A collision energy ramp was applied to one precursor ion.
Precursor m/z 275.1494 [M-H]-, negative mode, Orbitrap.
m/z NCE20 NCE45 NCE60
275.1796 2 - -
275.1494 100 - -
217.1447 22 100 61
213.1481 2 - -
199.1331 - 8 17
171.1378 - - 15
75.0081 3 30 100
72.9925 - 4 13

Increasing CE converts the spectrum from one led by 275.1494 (C13H23O6-) to one led by 75.0081 (C2H3O3-).
Major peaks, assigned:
217.1447 C11H21O4-; 199.1331 C11H19O3-; 171.1378 C10H19O2-; 75.0081 C2H3O3-; 72.9925 C2HO3-
Neutral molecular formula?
C13H24O6
What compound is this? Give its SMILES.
O=C(O)COCCCCCCCCCOCC(=O)O
